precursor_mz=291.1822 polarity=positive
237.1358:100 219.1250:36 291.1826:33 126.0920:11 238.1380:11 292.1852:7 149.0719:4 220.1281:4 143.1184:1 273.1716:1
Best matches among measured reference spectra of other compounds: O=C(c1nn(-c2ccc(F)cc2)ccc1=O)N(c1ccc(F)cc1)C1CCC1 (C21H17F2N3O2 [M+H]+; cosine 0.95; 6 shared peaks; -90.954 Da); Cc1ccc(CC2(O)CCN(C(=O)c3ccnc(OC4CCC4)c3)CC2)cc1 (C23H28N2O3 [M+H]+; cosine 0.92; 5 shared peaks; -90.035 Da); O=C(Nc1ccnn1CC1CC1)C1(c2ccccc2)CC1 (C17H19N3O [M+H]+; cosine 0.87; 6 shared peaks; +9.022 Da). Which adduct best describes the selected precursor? [M+H]+. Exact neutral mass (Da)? 290.1743. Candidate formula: C15H22N4O2. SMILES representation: CN1CCC(CNC(=O)c2ccnn2C2CCC2)CC1=O. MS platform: Bruker timsTOF Pro 2. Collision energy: 20 eV. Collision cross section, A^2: 171.2.
